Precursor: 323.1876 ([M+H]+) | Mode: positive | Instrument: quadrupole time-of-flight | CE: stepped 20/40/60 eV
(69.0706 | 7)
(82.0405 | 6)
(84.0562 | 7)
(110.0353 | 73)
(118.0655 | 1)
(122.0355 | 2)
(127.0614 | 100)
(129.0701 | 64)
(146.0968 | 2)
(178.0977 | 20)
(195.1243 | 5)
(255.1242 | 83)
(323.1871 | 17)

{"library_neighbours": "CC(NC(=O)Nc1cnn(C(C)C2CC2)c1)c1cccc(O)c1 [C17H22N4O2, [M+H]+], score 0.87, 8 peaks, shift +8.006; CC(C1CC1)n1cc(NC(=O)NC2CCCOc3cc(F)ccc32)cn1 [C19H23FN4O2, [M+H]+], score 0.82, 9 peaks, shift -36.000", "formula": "C19H22N4O", "smiles": "CC(C1CC1)n1cc(NC(=O)N2C3CCC2c2ccccc23)cn1"}
